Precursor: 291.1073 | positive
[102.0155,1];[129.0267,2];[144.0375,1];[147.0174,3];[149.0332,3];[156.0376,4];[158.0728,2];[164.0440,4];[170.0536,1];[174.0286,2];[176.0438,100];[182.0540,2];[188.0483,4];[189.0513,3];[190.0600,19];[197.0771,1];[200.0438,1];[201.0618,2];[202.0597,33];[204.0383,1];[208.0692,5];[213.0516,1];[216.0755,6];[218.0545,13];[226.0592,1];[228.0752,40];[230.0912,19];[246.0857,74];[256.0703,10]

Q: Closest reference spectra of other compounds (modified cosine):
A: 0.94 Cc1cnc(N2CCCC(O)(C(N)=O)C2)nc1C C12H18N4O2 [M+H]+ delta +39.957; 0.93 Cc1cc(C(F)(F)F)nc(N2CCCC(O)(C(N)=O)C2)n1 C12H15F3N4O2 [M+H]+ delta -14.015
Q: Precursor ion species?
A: [M+H]+
Q: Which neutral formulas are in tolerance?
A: C11H13F3N4O2 (+3.3 ppm), C13H19FO4S (+4.2 ppm), C6H14ClF3N8 (+6.3 ppm); 35 CHNOPSFCl formulas within 10 ppm
Q: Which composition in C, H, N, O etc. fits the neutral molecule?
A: C11H13F3N4O2
Q: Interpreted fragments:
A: 246.0857 C10H11F3N3O+, 228.0752 C10H9F3N3+, 176.0438 C6H5F3N3+
Q: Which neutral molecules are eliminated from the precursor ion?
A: CH3NO (formamide (or NH3 + CO)) to 246.0857
Q: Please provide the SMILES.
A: OC1(C(N)=O)CCCN(c2nccc(C(F)(F)F)n2)C1
Q: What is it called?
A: 3-hydroxy-1-[4-(trifluoromethyl)pyrimidin-2-yl]piperidine-3-carboxamide
Q: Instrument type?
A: Bruker timsTOF Pro 2
Q: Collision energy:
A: 40 eV
Q: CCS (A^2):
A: 157.2
